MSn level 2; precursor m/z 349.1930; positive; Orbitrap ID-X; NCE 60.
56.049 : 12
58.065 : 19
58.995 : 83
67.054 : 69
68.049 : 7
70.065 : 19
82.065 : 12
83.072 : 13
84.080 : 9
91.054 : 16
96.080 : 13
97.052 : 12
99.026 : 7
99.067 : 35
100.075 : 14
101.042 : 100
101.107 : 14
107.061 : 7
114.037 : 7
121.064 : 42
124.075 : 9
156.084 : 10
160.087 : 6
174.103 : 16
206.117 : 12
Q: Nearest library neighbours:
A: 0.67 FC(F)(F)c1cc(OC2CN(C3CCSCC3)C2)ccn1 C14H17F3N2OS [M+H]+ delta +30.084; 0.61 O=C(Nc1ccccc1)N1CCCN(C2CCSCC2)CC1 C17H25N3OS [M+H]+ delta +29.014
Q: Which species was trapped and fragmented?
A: [M+H]+
Q: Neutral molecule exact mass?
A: 348.1871
Q: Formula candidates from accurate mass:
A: C16H26F2N2O4 (-1.0 ppm), C11H27ClF2N6O2 (+1.5 ppm), C10H27F2N6O3P (+2.0 ppm), C16H30Cl2N4 (+2.8 ppm), C19H28N2O2S (-4.1 ppm); 23 CHNOPSFCl formulas within 5 ppm
Q: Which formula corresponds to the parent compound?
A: C19H28N2O2S
Q: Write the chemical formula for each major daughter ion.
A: 101.042 C5H9S+; 67.054 C5H7+; 58.995 C2H3S+
Q: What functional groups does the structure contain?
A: amide, tertiary amine, thioether, benzene ring
Q: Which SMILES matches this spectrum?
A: Cc1ccccc1OCC(=O)N1CCCN(C2CCSCC2)CC1
